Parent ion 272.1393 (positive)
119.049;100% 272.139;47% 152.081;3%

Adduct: [M+H]+
Neutral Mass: 271.1321
Formula: C15H17N3O2
Smiles: C1(c2cc(O)[nH]n2)CCN(C(=O)c2ccc(C)cc2)C1
Instrument: Orbitrap ID-X
Collision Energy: 20% (normalized)
